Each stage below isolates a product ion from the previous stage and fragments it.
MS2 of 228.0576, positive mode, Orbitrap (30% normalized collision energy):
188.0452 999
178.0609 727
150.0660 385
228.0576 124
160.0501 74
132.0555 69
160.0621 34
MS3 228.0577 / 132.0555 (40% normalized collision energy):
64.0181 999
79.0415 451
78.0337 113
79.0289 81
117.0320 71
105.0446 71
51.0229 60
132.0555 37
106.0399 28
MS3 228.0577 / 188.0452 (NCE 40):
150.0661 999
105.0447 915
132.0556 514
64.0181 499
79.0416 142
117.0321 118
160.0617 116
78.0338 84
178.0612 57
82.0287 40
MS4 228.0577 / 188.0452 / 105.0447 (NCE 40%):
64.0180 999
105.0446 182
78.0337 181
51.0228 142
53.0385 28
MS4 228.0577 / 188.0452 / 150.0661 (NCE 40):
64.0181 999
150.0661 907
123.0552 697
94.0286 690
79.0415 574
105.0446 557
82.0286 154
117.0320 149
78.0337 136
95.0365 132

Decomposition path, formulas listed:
C9H8F2N3O2+, minus C2H2F2O2 gives C7H6N3+
C9H8F2N3O2+, minus F2H2 gives C9H6N3O2+
Adduct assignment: [M+H]+
Q: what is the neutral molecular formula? C9H7F2N3O2
Output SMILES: Cn1ncc2nc(C(F)F)c(C(=O)O)cc21
